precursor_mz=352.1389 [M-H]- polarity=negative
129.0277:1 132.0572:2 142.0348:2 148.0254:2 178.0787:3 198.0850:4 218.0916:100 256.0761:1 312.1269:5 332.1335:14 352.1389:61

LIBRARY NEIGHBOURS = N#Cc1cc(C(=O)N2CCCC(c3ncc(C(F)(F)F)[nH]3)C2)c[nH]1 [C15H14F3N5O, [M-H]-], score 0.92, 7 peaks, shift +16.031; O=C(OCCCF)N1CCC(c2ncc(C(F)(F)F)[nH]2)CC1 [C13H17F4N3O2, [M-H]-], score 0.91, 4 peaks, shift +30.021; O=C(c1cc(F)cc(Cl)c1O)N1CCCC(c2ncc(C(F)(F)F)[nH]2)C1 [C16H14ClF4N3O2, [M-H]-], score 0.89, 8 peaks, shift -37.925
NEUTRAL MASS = 353.1463
CANDIDATE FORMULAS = C16H18F3N5O (-0.5 ppm), C13H28ClN5S2 (-3.7 ppm), C18H27NO2S2 (-6.1 ppm), C16H21F2N5S (-6.8 ppm), C11H25ClN7O2P (-9.7 ppm); 56 CHNOPSFCl formulas within 10 ppm
FORMULA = C16H18F3N5O
PRECURSOR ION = C16H17F3N5O-
SMILES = O=C(c1c[nH]nc1C1CC1)N1CCCC(c2ncc(C(F)(F)F)[nH]2)C1
INSTRUMENT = Bruker timsTOF Pro 2
COLLISION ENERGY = 20/40/60 eV combined
CCS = 178.4
